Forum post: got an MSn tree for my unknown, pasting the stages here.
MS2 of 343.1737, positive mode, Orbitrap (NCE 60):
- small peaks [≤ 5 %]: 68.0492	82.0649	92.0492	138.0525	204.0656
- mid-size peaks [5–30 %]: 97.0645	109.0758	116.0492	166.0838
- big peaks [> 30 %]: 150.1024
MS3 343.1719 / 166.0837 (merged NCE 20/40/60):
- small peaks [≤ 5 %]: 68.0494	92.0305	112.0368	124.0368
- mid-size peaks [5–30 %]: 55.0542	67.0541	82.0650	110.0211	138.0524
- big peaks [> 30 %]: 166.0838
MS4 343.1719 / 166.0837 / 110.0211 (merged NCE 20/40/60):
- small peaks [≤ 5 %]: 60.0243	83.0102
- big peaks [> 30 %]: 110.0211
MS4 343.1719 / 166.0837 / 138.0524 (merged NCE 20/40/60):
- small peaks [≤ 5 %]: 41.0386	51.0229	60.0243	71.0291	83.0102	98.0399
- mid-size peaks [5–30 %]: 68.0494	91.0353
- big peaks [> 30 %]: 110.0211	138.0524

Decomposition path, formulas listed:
C16H22F3N4O+, minus C9H11N3O gives C7H11F3N+, minus C4H8 gives C3H3F3N+
C16H22F3N4O+, minus C9H11N3O gives C7H11F3N+, minus C2H4 gives C5H7F3N+
{"adduct": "[M+H]+", "formula": "C16H21F3N4O", "smiles": "Cc1nc(NC(=O)C2CCCN(CC(F)(F)F)C2)cc(C2CC2)n1"}
